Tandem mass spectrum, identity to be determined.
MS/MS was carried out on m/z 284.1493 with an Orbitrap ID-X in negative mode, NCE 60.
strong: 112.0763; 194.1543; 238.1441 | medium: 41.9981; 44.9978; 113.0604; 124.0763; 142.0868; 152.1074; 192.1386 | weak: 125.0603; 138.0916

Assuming [M+HCOO]-, what neutral mass results? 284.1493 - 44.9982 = 239.1511 Da.
Entry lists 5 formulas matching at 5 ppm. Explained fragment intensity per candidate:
C7H22N5O2P -0.1 ppm, 79%
C8H22ClN5O -0.8 ppm, 6%
C6H18FN7O2 +2.1 ppm, 79%
C11H23F2NS -3.5 ppm, 62%
C13H21NO3 -4.4 ppm, 100%
Chosen: C13H21NO3. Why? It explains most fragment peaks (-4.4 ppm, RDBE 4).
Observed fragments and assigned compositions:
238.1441 C13H20NO3-, loss of formic acid from the adduct (CH2O2)
194.1543 C12H20NO-, loss of C2H2O4
142.0868 C7H12NO2-, loss of C7H10O3
124.0763 C7H10NO-, loss of C7H12O4
112.0763 C6H10NO-, loss of C8H12O4
44.9978 CHO2-, loss of C13H21NO3
41.9981 CNO-, loss of C13H22O4; cyanate
Matched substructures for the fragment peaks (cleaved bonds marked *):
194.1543 *C1CCC(NC(=O)C2CCCC2)CC1
142.0868 *NC1CCC(C(=O)O)CC1
112.0763 *NC(=O)C1CCCC1
The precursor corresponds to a C13H21NO3 species with structure O=C(O)C1CCC(NC(=O)C2CCCC2)CC1.
